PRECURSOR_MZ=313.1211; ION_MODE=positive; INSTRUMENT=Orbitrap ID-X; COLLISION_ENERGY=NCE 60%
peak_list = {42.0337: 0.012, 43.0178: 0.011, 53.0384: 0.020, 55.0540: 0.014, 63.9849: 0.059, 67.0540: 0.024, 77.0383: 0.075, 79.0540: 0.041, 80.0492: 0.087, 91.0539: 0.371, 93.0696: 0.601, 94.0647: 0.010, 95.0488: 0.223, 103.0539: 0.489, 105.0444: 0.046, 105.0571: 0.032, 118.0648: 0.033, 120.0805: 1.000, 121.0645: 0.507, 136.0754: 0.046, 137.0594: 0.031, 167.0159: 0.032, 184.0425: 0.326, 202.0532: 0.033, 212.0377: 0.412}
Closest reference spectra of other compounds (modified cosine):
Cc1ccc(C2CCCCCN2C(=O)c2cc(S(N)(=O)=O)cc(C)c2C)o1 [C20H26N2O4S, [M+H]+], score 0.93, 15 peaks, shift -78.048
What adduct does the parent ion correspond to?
[M+H]+
Formula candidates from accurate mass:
C8H21N6O3PS (+1.5 ppm), C14H20N2O4S (-1.8 ppm), C15H21FN2S2 (+2.6 ppm), C22H16O2 (-3.9 ppm); 25 CHNOPSFCl formulas within 5 ppm
What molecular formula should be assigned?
C14H20N2O4S
Annotate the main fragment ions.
212.0377 C9H10NO3S+, 184.0425 C8H10NO2S+, 120.0805 C8H10N+, 103.0539 C8H7+, 95.0488 C6H7O+
Which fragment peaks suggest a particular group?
77.0383 = phenyl
What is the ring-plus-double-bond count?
6
Detected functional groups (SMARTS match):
amide, sulfonamide, benzene ring
Can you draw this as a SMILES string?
Cc1cc(S(N)(=O)=O)cc(C(=O)NCC2CCCO2)c1C
